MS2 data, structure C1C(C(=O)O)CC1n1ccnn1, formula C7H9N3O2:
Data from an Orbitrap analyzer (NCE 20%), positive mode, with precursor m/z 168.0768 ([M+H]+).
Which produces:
<peaks>
m/z = 43.0179 height = 17 annotation = C2H3O+
m/z = 70.0399 height = 100 annotation = C2H4N3+
m/z = 71.0491 height = 26 annotation = C4H7O+
m/z = 81.0334 height = 43 annotation = C5H5O+
m/z = 99.0441 height = 46 annotation = C5H7O2+
m/z = 150.0663 height = 43 annotation = C7H8N3O+
m/z = 168.0770 height = 67 annotation = C7H10N3O2+
</peaks>
